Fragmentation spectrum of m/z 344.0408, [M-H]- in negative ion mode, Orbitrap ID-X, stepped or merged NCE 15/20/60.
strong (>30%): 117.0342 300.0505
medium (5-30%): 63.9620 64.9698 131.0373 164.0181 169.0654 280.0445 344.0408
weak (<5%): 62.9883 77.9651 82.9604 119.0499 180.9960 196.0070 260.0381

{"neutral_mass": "345.0482", "candidate_formulas": "C14H13F2NO5S (-0.5 ppm), C10H9F6N5S (-0.6 ppm), C12H16ClN5OS2 (-1.2 ppm), C8H14F2N5O4PS (+2.5 ppm); 55 CHNOPSFCl formulas within 5 ppm", "formula": "C14H13F2NO5S", "fragments": "300.0505 C13H12F2NO3S-; 164.0181 C5H7FNO2S-; 117.0342 C8H5O-", "neutral_losses": "CO2 (carbon dioxide) to 300.0505", "smiles": "O=C(O)C1CN(S(=O)(=O)c2cc3ccccc3o2)CCC1(F)F"}
